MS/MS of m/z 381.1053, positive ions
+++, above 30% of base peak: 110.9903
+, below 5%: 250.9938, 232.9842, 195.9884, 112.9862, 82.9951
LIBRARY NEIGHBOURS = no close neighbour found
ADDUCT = [M+H]+
FORMULA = C16H20N4O3S2
PRECURSOR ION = C16H21N4O3S2+
NAME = N-[4-({methyl[(propylcarbamoyl)methyl]carbamoyl}methyl)-1,3-thiazol-2-yl]thiophene-2-carboxamide
SMILES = CCCNC(=O)CN(C)C(=O)Cc1csc(NC(=O)c2cccs2)n1
INSTRUMENT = Bruker timsTOF Pro 2
COLLISION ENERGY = 60 eV
CCS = 185.5
